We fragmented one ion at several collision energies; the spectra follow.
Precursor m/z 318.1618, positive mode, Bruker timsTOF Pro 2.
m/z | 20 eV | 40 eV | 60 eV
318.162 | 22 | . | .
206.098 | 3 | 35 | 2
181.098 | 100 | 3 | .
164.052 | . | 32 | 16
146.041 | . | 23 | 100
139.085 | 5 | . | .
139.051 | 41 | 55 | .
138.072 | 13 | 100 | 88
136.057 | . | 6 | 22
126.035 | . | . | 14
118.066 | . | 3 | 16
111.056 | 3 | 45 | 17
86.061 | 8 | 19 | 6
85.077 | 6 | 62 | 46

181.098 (C9H13N2O2+) is most intense at low collision energy but is overtaken by 146.041 (C9H5FN+) at high collision energy.
- Which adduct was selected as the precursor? [M+H]+
- Fragmentation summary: 206.098 C12H13FNO+, 181.098 C9H13N2O2+, 164.052 C9H7FNO+, 146.041 C9H5FN+, 139.051 C6H7N2O2+, 138.072 C8H9FN+, 136.057 C8H7FN+, 86.061 C4H8NO+
- Molecular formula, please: C17H20FN3O2
- Identified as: 1-(4-fluoro-2,3-dihydro-1H-indol-1-yl)-4-(3-propyl-1,2,4-oxadiazol-5-yl)butan-1-one
- Write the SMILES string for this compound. CCCc1noc(CCCC(=O)N2CCc3c(F)cccc32)n1
